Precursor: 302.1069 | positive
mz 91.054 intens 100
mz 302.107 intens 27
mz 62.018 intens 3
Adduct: [M+H]+
Formula: C14H15N5OS
Smiles: Nc1ncn(Cc2ccccc2)c2nc(SCCO)nc1-2
Instrument: Orbitrap ID-X
Collision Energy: 30% (normalized)
